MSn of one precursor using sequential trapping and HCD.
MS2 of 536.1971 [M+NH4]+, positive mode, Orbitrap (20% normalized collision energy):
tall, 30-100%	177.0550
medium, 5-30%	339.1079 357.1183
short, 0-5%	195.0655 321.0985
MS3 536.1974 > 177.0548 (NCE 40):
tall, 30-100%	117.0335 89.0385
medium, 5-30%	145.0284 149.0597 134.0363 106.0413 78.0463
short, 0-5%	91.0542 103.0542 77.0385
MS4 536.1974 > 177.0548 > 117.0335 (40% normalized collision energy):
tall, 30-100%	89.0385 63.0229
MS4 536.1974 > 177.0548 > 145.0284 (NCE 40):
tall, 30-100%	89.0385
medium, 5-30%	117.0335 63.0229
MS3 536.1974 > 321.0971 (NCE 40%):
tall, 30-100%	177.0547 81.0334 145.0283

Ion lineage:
C22H34NO14+ -(C12H25NO11)-> C10H9O3+ -(C2H4O2)-> C8H5O+
C22H34NO14+ -(C12H25NO11)-> C10H9O3+ -(CH4O)-> C9H5O2+
C22H34NO14+ -(C6H17NO7)-> C16H17O7+
- Formula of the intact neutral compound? C22H30O14
- Chemotaxonomic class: Cinnamic acids and derivatives / Hydroxycinnamic acids and derivatives
- How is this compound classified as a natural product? Shikimates and Phenylpropanoids / Phenylpropanoids (C6-C3)
- Compound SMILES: COc1cc(C=CC(=O)OCC2OC(OC3(CO)OC(CO)C(O)C3O)C(O)C(O)C2O)ccc1O
- Compound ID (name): Arillatose B
